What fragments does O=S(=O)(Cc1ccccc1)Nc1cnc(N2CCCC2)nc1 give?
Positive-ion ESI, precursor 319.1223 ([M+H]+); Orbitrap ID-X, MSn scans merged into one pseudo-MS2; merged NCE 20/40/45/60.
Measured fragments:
54.0338 5 / 68.0368 41 / 70.0650 6 / 81.0446 8 / 82.0524 14 / 91.0540 10 / 95.0477 22 / 108.0555 18 / 109.0633 42 / 135.0664 31 / 136.0742 27 / 137.0946 18 / 164.1056 100 / 211.0650 4 / 255.1607 6 / 319.1224 86
